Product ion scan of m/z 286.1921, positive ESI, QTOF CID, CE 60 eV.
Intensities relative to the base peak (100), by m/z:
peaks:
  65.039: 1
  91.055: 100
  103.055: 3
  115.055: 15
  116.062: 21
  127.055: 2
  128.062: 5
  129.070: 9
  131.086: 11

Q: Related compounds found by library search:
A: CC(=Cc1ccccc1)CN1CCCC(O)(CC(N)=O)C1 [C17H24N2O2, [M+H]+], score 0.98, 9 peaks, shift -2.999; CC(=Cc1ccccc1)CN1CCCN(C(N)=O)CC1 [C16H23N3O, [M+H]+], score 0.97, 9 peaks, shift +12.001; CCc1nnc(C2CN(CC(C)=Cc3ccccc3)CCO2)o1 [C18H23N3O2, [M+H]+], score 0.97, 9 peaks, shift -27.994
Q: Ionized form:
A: [M+H]+
Q: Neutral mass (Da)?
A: 285.1841
Q: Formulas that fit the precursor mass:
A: C17H23N3O (+2.5 ppm), C15H28NO2P (-3.3 ppm), C16H28ClNO (-3.9 ppm), C11H25F2N3O3 (-5.5 ppm); 11 CHNOPSFCl formulas within 10 ppm
Q: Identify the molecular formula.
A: C17H23N3O
Q: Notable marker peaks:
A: 91.055 = benzyl/tropylium
Q: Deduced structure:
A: CC(=Cc1ccccc1)CN1CCC2C(C1)NC(=O)N2C
